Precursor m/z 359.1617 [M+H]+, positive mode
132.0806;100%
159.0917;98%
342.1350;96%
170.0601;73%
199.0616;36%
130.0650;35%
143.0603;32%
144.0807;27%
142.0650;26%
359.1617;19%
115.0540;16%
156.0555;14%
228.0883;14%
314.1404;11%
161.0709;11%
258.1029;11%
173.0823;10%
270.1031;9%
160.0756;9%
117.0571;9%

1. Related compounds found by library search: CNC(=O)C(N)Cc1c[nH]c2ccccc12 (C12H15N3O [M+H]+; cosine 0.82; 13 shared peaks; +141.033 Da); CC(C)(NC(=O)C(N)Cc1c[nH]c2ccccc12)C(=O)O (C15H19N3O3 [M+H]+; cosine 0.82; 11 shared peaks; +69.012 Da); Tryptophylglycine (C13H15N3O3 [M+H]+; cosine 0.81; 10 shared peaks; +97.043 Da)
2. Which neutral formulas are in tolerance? C20H18N6O (+0.6 ppm), C18H27ClO5 (-0.8 ppm), C19H31ClS2 (-3.2 ppm); 38 CHNOPSFCl formulas within 5 ppm
3. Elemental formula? C20H18N6O
4. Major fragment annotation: 342.1350 C20H16N5O+; 199.0616 C10H7N4O+; 170.0601 C11H8NO+; 159.0917 C10H11N2+; 144.0807 C10H10N+; 142.0650 C10H8N+; 132.0806 C9H10N+; 130.0650 C9H8N+
5. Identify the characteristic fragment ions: 159.0917 = tryptophan immonium; 130.0650 = indolylmethyl (quinolinium)
6. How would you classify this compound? Indoles and derivatives / Tryptamines and derivatives
7. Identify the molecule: Rhosin
8. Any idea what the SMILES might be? NC(Cc1c[nH]c2ccccc12)C(=O)NN=Cc1ccc2nccnc2c1
9. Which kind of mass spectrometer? Orbitrap ID-X
10. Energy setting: merged NCE 15/20/60
